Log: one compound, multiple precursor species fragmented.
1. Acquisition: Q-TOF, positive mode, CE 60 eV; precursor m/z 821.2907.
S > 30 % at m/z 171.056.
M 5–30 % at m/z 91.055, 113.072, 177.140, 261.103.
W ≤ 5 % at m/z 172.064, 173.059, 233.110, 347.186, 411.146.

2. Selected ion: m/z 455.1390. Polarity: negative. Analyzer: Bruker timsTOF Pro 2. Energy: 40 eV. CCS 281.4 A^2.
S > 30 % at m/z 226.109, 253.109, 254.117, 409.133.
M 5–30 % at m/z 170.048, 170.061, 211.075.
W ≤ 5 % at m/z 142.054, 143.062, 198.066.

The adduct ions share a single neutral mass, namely 410.1417 from 821.2907 as [2M+H]+, 410.1408 from 455.1390 as [M+HCOO]-.
Chemical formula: C21H22N4O3S
Formula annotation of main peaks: from the [2M+H]+ precursor, 171.056 C10H7N2O+; 113.072 C5H9N2O+; 91.055 C7H7+
Deduced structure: O=C(c1c[nH]nc1-c1ccccc1)N1CCN(S(=O)(=O)Cc2ccccc2)CC1
